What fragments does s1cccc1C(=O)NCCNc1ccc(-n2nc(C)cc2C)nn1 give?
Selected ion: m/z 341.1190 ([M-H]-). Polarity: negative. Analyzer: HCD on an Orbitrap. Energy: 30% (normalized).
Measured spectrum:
41.998: 100; 82.995: 16; 188.093: 19; 257.115: 25; 341.118: 5
